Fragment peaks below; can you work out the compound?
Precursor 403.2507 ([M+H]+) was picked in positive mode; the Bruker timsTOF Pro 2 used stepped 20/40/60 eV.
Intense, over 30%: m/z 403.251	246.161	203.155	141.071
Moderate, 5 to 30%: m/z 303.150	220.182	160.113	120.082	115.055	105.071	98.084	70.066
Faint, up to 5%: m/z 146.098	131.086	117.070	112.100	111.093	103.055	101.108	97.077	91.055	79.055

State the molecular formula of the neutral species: C25H30N4O. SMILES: CN1CCN(CC(NC(=O)NCc2ccc3ccccc3c2)c2ccccc2)CC1.
